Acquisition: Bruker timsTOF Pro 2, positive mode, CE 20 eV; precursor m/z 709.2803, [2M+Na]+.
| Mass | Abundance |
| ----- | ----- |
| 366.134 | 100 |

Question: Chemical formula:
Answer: C17H18FN5O2
